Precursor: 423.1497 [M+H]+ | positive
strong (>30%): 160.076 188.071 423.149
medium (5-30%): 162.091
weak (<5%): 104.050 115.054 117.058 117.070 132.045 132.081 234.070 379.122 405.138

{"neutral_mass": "422.1413", "candidate_formulas": "C19H20F6N2O2 (-1.1 ppm), C22H22N4O3S (+2.8 ppm), C22H19FN4O4 (+8.0 ppm), C14H21F3N8O2S (-8.5 ppm), C14H27ClF3N4O3P (-8.8 ppm); 206 CHNOPSFCl formulas within 10 ppm", "formula": "C22H22N4O3S", "precursor_ion": "C22H23N4O3S+", "fragments": "188.071 C11H10NO2+; 162.091 C10H12NO+; 160.076 C10H10NO+", "name": "N-[2-(morpholin-4-yl)-1,3-benzothiazol-6-yl]-3-(2-oxopyrrolidin-1-yl)benzamide", "smiles": "O=C(Nc1ccc2nc(N3CCOCC3)sc2c1)c1cccc(N2CCCC2=O)c1", "instrument": "Bruker timsTOF Pro 2", "collision_energy": "stepped 20/40/60 eV", "ccs": "214.1"}
